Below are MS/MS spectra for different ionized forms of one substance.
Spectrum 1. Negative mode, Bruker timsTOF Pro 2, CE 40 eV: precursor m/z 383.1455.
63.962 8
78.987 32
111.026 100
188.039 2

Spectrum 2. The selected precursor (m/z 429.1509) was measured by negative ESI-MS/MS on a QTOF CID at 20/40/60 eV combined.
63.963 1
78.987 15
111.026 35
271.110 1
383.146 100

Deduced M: 384.1528 from 383.1455 as [M-H]-, 384.1527 from 429.1509 as [M+HCOO]-.
Formula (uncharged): C18H25FN2O4S
Fragment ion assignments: from the [M-H]- precursor, 111.026 C6H4FO-, 78.987 CH3O2S-, 63.962 O2S-
Structure, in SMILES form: CS(=O)(=O)CC1(CNC(=O)N2CCC(Oc3ccc(F)cc3)CC2)CC1
